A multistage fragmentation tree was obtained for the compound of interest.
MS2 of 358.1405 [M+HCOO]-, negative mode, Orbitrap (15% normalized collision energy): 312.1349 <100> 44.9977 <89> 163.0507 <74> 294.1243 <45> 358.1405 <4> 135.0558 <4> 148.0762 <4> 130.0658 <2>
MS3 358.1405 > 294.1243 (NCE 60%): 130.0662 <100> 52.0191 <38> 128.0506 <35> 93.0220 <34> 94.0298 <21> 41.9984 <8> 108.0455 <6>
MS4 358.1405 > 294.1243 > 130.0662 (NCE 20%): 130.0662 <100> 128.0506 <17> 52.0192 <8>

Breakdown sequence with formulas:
C18H20N3O5- -(CH4O3)-> C17H16N3O2- -(C8H8N2O2)-> C9H8N-
Molecular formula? C17H19N3O3. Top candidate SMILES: COc1cc(CNC(=O)NC2c3ccccc3CC2O)ccn1.
